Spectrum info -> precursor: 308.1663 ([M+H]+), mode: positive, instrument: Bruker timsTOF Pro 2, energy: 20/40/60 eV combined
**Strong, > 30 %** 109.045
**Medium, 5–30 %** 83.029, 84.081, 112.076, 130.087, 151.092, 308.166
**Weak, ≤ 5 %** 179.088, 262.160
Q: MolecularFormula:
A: C17H22FNO3
Q: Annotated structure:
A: c1cccc(F)c1CCC(C)C(=O)N1CCC(C)(C(=O)O)C1
